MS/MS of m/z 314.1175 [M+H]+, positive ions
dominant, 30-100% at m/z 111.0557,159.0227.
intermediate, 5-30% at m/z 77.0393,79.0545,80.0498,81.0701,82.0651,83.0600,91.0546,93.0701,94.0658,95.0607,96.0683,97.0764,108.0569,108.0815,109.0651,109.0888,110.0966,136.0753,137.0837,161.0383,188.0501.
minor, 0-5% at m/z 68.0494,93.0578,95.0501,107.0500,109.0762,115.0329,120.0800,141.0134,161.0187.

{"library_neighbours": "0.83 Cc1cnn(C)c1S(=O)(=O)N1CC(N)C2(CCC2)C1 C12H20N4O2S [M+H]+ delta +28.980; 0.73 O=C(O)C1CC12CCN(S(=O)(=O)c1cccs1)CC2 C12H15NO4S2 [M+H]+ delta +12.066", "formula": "C13H19N3O4S", "fragments": "188.0501 C6H10N3O2S+; 108.0815 C7H10N+; 97.0764 C5H9N2+; 95.0607 C5H7N2+; 81.0701 C6H9+", "groups": "carboxylic acid; sulfonamide; piperidine; pyrazole", "smiles": "n1(C)ncc(C)c1S(=O)(=O)N1CCC2(CC1)CC2C(=O)O", "name": "6-[(1,4-dimethyl-1H-pyrazol-5-yl)sulfonyl]-6-azaspiro[2.5]octane-1-carboxylic acid", "instrument": "Bruker timsTOF Pro 2", "collision_energy": "40 eV", "ccs": "170.1"}
